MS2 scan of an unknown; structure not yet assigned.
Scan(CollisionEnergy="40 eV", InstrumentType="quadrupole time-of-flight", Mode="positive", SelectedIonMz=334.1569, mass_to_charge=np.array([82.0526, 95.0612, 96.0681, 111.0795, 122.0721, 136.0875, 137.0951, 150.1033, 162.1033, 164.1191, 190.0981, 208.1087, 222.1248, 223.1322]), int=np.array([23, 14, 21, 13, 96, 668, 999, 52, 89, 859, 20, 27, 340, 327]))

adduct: [M+H]+
formula: C17H20FN3O3
smiles: COC(=O)C1CCc2nnc(C(C)Oc3ccc(F)cc3)n2CC1
